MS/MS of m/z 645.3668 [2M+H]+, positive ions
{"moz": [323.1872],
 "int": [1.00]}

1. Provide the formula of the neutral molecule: C19H22N4O
2. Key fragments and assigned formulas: 323.1872 C19H23N4O+
3. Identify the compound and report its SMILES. CCc1cccc2c(C(=O)N3CCCC(n4ccnc4)C3)c[nH]c12
4. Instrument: Bruker timsTOF Pro 2
5. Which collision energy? 20 eV
6. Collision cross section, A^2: 244.4
